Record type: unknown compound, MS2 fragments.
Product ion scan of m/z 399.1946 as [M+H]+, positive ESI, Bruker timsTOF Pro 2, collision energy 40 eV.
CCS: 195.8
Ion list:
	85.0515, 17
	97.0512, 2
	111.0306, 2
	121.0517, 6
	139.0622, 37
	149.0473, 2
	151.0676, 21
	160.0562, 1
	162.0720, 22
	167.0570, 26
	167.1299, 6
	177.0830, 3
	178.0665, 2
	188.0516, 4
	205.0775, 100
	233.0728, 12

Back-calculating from [M+H]+, 399.1946 - 1.0073 yields a neutral mass of 398.1873 Da.
Entry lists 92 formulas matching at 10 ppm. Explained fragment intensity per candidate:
C17H24F2N6O3 -1.2 ppm, 100%
C20H23FN6O2 +1.7 ppm, 100%
C18H28FN4O3P -2.5 ppm, 100%
C20H31FN2OS2 +2.9 ppm, 94%
Although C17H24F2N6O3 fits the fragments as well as C20H23FN6O2 does, the formula is C20H23FN6O2 (+1.7 ppm, RDBE 12).
MS2 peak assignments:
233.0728 C12H10FN2O2+, loss of C8H14N4
205.0775 C11H10FN2O+, loss of C9H14N4O
188.0516 C11H7FNO+, loss of C9H17N5O
151.0676 C8H8FN2+, loss of C12H16N4O2
85.0515 C2H5N4+, loss of C18H19FN2O2
Suggested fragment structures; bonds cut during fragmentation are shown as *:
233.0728 *C(=O)CCc1nc(-c2ccc(C)c(F)c2)no1
205.0775 *CCc1nc(-c2ccc(C)c(F)c2)no1
85.0515 *Nc1ncn(*)n1
Identified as Cc1ccc(-c2noc(CCC(=O)Nc3ncn(C4CCCCC4)n3)n2)cc1F (molecular formula C20H23FN6O2).
